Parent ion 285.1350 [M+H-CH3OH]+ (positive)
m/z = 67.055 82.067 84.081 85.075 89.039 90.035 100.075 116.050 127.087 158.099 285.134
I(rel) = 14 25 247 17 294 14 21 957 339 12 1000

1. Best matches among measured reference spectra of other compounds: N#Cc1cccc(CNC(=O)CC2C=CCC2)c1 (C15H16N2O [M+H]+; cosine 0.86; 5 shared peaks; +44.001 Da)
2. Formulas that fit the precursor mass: C16H20N4O3 (+1.3 ppm), C14H25N2O4P (-4.0 ppm), C15H24O7 (+5.5 ppm); 37 CHNOPSFCl formulas within 10 ppm
3. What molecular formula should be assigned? C16H20N4O3
4. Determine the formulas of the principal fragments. 127.087 C6H11N2O+, 116.050 C8H6N+, 89.039 C7H5+
5. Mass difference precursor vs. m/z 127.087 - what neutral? C9H6N2O
6. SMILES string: COC(=O)N1CCCC(NC(=O)NCc2ccc(C#N)cc2)C1
7. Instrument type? Bruker timsTOF Pro 2
8. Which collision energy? 20/40/60 eV combined
9. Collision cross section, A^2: 168.3
